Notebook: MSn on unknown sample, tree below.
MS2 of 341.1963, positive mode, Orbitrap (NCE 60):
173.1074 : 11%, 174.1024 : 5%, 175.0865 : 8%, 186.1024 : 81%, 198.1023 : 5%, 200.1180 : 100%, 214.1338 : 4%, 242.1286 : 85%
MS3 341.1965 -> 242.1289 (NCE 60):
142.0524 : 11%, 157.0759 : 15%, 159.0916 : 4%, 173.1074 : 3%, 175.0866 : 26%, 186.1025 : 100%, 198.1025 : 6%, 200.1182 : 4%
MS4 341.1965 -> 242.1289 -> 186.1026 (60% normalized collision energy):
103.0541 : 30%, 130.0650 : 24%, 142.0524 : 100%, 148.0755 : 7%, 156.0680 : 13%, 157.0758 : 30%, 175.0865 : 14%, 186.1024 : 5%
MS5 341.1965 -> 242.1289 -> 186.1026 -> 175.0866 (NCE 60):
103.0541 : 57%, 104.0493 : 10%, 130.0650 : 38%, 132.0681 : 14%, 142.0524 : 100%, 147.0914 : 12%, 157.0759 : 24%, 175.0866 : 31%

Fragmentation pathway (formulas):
C19H25N4O2+ -(C5H9NO)-> C14H16N3O+ -(C3H4O)-> C11H12N3+
Q: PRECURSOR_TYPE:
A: [M+H]+
Q: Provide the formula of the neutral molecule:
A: C19H24N4O2
Q: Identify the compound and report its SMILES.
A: Cc1cc(C)c2ccc(N3CCOC(C(=O)N4CCCC4)C3)nc2n1
